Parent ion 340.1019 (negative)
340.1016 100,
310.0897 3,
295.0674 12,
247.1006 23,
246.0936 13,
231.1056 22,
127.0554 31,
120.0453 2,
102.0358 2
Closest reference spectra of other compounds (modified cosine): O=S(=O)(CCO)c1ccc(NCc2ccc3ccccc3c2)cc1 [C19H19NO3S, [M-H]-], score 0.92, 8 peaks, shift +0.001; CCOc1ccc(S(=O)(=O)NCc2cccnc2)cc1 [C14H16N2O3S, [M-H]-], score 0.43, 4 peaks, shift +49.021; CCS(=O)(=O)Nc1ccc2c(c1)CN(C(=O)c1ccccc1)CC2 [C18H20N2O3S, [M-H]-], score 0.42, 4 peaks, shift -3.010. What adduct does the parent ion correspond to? [M-H]-. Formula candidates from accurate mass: C19H19NO3S (+1.8 ppm), C11H15N7O6 (+2.3 ppm), C20H12FN5 (+4.4 ppm), C16H23NO3S2 (-8.1 ppm); 69 CHNOPSFCl formulas within 10 ppm. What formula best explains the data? C19H19NO3S. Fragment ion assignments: 295.0674 C17H13NO2S-, 127.0554 C10H7-. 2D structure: O=S(=O)(CCO)c1ccc(NCc2cccc3ccccc23)cc1. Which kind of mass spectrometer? Bruker timsTOF Pro 2. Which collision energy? 20/40/60 eV combined. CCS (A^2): 185.8.
